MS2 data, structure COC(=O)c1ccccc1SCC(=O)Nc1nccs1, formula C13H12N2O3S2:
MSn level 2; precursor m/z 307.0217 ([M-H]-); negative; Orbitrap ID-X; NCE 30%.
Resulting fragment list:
99.002=82
102.957=8
115.964=12
149.007=100
167.017=16
201.013=14
